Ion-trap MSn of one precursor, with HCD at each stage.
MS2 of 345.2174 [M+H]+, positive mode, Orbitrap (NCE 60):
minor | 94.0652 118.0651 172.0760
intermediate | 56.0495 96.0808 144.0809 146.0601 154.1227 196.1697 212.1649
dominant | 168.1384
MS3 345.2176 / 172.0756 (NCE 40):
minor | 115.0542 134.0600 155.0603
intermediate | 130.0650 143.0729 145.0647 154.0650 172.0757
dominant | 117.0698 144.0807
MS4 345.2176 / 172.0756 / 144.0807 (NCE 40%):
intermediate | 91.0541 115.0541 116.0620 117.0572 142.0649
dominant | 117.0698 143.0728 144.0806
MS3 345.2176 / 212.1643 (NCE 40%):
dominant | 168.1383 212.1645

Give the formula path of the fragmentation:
C20H29N2O3+, minus C9H19NO2 gives C11H10NO+, minus CO gives C10H10N+
C20H29N2O3+, minus C8H7NO gives C12H22NO2+
1. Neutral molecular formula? C20H28N2O3
2. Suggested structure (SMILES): OC(COc1ccc2cc[nH]c2c1)CN1CCC2(CCOCC2)CC1
